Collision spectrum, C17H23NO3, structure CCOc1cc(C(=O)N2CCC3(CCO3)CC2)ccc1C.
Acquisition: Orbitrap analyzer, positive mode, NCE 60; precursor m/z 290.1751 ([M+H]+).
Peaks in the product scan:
[163.0761] 100 (C10H11O2+),
[91.0545] 68 (C7H7+),
[135.0446] 62 (C8H7O2+),
[79.0544] 53 (C6H7+),
[153.0916] 42,
[105.0702] 19 (C8H9+),
[109.0652] 17 (C7H9O+),
[95.0494] 17 (C6H7O+)
